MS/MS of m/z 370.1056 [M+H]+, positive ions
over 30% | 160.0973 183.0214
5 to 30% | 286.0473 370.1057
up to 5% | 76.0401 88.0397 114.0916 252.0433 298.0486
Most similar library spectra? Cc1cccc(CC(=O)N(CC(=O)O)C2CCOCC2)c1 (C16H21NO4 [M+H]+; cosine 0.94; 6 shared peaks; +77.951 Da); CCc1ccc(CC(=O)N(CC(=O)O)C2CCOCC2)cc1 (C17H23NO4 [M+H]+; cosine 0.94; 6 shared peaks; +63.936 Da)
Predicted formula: C17H20ClNO6
Can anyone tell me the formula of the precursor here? C17H21ClNO6+
What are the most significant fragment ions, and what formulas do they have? 298.0486 C13H13ClNO5+, 286.0473 C12H13ClNO5+, 183.0214 C9H8ClO2+, 160.0973 C7H14NO3+, 114.0916 C6H12NO+, 88.0397 C3H6NO2+
Total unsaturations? 8
Candidate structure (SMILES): O=C(O)CN(C(=O)Cc1cc(Cl)c2c(c1)OCCO2)C1CCOCC1
Instrument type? Bruker timsTOF Pro 2
Collision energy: 20 eV
Collision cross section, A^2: 187.7
